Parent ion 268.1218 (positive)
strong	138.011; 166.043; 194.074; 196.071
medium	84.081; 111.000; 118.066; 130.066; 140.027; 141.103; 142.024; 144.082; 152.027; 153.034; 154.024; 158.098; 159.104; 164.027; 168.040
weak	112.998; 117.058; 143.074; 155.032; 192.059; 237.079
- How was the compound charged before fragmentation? [M+H]+
- Candidate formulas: C10H19ClFN3O2 (-1.7 ppm), C10H21NO5S (+1.8 ppm), C13H18ClN3O (+2.6 ppm), C12H23Cl2NO (-4.3 ppm), C16H14FN3 (-9.9 ppm); 17 CHNOPSFCl formulas within 10 ppm
- Neutral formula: C13H18ClN3O
- Resolved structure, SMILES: CNC(=O)NC1CCCN(c2ccccc2Cl)C1
- Give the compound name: 1-[1-(2-chlorophenyl)piperidin-3-yl]-3-methylurea
- Instrument: Bruker timsTOF Pro 2
- Collision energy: 40 eV
- Collision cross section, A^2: 155.4
